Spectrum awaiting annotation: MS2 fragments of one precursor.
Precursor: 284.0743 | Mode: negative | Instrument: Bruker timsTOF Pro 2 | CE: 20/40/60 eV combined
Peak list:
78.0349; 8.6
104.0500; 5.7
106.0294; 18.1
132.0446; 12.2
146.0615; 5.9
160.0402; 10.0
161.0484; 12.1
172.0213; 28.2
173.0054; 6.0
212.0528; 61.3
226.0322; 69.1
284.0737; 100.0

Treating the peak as [M-H]- leaves a neutral of 284.0743 + 1.0073 = 285.0816 Da.
Taking C13H13F2NO4 from the 32 candidates at 10 ppm (+1.1 ppm error, RDBE 7).
MS2 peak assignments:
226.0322 C10H6F2NO3-, loss of C3H6O
212.0528 C10H8F2NO2-, loss of C3H4O2
172.0213 C7H4F2NO2-, loss of C6H8O2
161.0484 C9H7NO2-, loss of C4H5F2O2
160.0402 C9H6NO2-, loss of C4H6F2O2
132.0446 C8H6NO-, loss of C5H6F2O3
106.0294 C6H4NO-, loss of C7H8F2O3
Rough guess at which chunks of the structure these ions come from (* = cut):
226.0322 *C(C)C(=O)Nc1ccc2c(c1)OC(F)(F)O2
172.0213 *Nc1ccc2c(c1)OC(F)(F)O2
The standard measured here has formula C13H13F2NO4 and structure C=CCOC(C)C(=O)Nc1ccc2c(c1)OC(F)(F)O2.
